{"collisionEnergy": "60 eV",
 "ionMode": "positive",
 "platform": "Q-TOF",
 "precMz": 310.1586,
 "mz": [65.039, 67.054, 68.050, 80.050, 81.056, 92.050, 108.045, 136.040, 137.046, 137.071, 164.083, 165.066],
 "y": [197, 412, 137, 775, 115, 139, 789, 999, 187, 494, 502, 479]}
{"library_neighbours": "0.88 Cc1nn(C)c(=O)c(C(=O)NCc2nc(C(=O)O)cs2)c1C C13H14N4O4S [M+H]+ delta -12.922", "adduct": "[M+H]+", "neutral_mass": "309.1511", "candidate_formulas": "C15H23N3O2S (+0.7 ppm), C8H23N9S2 (-1.5 ppm), C8H20FN9OS (+5.7 ppm), C11H23N3O7 (-7.4 ppm), C11H19N9S (+9.4 ppm); 26 CHNOPSFCl formulas within 10 ppm", "formula": "C15H23N3O2S", "precursor_ion": "C15H24N3O2S+", "smiles": "n1(C)nc(C)c(C)c(C(=O)NC2CCC(SCC)C2)c1=O", "name": "N-[3-(ethylsulfanyl)cyclopentyl]-2,5,6-trimethyl-3-oxo-2,3-dihydropyridazine-4-carboxamide"}
